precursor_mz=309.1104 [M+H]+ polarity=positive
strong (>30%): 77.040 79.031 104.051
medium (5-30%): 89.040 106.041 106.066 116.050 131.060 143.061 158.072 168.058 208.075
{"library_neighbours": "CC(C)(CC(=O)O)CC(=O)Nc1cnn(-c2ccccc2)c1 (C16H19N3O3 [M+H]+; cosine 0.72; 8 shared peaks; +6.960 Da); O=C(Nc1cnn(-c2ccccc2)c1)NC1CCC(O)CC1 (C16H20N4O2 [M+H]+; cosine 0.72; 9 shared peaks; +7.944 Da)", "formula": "C15H12N6O2", "fragments": "168.058 C10H6N3+, 158.072 C9H8N3+, 143.061 C9H7N2+, 106.041 C5H4N3+, 79.031 C4H3N2+, 77.040 C6H5+", "diagnostic_ions": "77.040 = phenyl", "groups": "amide; benzene ring; pyrazole", "smiles": "NC(=O)c1nccnc1C(=O)Nc1cnn(-c2ccccc2)c1", "instrument": "Bruker timsTOF Pro 2", "collision_energy": "60 eV", "ccs": "173.6"}
